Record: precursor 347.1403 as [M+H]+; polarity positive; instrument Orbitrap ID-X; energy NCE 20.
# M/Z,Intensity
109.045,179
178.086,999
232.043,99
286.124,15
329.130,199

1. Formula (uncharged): C18H19FN2O4
2. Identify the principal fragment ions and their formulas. 329.130 C18H18FN2O3+; 178.086 C10H12NO2+; 109.045 C7H6F+
3. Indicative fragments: 109.045 = fluorobenzyl
4. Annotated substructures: alcohol; urea; benzene ring; aryl fluoride
5. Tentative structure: CC(O)(CNC(=O)NCc1ccc(F)cc1)c1ccc2c(c1)OCO2
